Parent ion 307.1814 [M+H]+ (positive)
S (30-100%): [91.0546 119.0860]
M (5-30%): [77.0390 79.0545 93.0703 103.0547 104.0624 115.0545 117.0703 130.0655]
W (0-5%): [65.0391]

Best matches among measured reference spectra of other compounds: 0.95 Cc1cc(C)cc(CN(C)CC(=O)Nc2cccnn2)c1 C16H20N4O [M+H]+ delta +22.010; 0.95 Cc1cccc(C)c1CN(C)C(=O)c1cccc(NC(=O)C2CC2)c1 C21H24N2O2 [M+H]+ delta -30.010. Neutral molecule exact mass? 306.1732. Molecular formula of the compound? C20H22N2O. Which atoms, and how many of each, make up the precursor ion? C20H23N2O+. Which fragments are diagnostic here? 130.0655 = indolylmethyl (quinolinium), 91.0546 = benzyl/tropylium, 77.0390 = phenyl. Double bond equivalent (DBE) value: 11. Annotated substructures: amide, benzene ring, indole. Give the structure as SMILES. Cc1ccc(CN(C)C(=O)Cc2c[nH]c3ccccc23)c(C)c1. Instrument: Bruker timsTOF Pro 2. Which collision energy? 60 eV. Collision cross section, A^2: 178.0.
